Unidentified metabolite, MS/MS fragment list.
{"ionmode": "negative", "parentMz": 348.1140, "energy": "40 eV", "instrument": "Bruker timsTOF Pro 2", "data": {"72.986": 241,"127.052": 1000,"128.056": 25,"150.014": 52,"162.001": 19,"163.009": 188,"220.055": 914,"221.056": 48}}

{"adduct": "[M-H]-", "formula": "C15H19N5O3S", "smiles": "CCNC(=O)CNC(=O)Nc1nnc(Cc2ccc(OC)cc2)s1", "name": "N-ethyl-2-[({5-[(4-methoxyphenyl)methyl]-1,3,4-thiadiazol-2-yl}carbamoyl)amino]acetamide"}
